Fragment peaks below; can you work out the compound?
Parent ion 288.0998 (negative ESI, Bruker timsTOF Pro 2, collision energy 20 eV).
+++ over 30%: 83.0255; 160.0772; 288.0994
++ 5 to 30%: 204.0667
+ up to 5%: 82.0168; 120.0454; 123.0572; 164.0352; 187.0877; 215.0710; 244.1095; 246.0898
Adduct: [M-H]-
Formula: C14H15N3O4
Smiles: CCC(NC(=O)c1cccc(C(=O)O)c1)c1noc(C)n1
Name: 3-{[1-(5-methyl-1,2,4-oxadiazol-3-yl)propyl]carbamoyl}benzoic acid
